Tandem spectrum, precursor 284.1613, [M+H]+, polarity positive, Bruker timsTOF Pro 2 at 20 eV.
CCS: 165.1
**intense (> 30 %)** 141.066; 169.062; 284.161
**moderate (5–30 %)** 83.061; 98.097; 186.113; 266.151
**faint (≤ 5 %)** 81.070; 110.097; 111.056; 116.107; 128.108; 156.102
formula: C13H21N3O4
smiles: C(OCC(=O)N1CC(O)CCC1C)c1nc(CC)no1
